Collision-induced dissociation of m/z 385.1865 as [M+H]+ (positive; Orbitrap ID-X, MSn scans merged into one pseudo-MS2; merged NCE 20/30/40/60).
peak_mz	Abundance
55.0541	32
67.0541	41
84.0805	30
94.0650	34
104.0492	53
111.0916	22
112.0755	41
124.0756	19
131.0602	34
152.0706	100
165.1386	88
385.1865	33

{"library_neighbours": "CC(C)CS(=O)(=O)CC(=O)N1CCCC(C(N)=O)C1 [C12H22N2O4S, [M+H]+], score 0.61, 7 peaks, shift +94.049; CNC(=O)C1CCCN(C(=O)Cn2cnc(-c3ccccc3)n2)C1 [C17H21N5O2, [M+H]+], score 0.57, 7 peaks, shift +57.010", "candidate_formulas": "C18H26F2N4OS (-0.8 ppm), C14H25N8O3P (+1.3 ppm), C20H24N4O4 (-1.4 ppm), C11H26FN8O4P (-1.7 ppm), C17H25FN4O5 (-4.4 ppm); 42 CHNOPSFCl formulas within 5 ppm", "formula": "C20H24N4O4", "rdbe": "11", "smiles": "C(NC(=O)C1CCCN(C(=O)Cn2nc(-c3ccccc3)oc2=O)C1)C1CC1"}
